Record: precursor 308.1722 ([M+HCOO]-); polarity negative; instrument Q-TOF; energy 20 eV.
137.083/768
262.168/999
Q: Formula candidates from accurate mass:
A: C13H21N5O (-2.3 ppm), C13H26FNOS (+7.9 ppm), C12H26ClN3O (-9.3 ppm); 7 CHNOPSFCl formulas within 10 ppm
Q: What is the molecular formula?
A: C13H21N5O
Q: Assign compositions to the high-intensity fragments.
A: 262.168 C13H20N5O-, 137.083 C6H9N4-
Q: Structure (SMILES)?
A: CC(NC(=O)Nc1cnc(N(C)C)nc1)C1CCC1
